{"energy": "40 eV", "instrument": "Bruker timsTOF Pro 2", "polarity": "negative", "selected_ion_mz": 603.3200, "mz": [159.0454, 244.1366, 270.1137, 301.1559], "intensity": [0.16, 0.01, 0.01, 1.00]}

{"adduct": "[2M-H]-", "neutral_mass": "302.1630", "formula": "C17H22N2O3", "precursor_ion": "C34H43N4O6-", "smiles": "CNC(=O)C1CCN(C(=O)C2CCc3cccc(O)c32)CC1"}
